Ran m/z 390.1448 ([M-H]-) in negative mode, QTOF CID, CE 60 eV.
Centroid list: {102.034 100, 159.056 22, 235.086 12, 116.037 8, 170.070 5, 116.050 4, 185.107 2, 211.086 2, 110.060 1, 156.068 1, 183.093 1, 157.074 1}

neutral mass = 391.1532
formula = C22H21N3O4
fragments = 235.086 C15H11N2O-, 159.056 C9H7N2O-, 102.034 C7H4N-
smiles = Cc1ccc(-c2nnc(-c3ccc(C(=O)N4CCCCC4C(=O)O)cc3)o2)cc1
name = (2R)-1-{4-[5-(4-methylphenyl)-1,3,4-oxadiazol-2-yl]benzoyl}piperidine-2-carboxylic acid
